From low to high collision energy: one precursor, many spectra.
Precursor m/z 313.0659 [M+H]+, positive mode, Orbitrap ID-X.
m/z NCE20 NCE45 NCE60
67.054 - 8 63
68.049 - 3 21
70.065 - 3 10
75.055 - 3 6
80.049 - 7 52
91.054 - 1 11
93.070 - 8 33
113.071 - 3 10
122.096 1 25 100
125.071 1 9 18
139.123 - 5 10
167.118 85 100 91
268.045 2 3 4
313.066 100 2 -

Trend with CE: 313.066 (C12H18BrN4O+) dominant early, 122.096 (C8H12N+) dominant late.
FRAGMENTS	167.118 C9H15N2O+; 125.071 C6H9N2O+; 122.096 C8H12N+; 113.071 C5H9N2O+; 93.070 C7H9+; 91.054 C7H7+; 80.049 C5H6N+; 70.065 C4H8N+
FORMULA	C12H17BrN4O
SMILES	C1CC2CC(n3cc(Br)cn3)CC1N2CC(N)=O
